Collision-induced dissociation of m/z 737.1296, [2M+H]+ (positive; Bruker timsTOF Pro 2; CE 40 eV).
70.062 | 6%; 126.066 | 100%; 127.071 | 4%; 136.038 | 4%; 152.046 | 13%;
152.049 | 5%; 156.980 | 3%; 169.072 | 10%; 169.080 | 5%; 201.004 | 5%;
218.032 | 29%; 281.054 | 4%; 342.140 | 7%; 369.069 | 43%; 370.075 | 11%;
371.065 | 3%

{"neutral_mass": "368.0613", "formula": "C14H16N4O4S2", "precursor_ion": "C28H33N8O8S4+", "smiles": "CC1CC(NC(=O)Nc2nccn(C)c2=O)c2ccsc2S1(=O)=O"}
